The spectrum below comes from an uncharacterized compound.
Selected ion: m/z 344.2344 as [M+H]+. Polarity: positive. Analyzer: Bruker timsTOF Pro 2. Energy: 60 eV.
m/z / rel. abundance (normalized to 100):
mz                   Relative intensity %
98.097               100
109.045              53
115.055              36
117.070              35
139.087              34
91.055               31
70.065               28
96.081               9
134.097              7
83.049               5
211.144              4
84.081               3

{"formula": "C20H29N3O2", "smiles": "O=C(NC1CCN(CC2CCOC2)CC1)NC1CC1c1ccccc1", "name": "1-{1-[(oxolan-3-yl)methyl]piperidin-4-yl}-3-(2-phenylcyclopropyl)urea"}
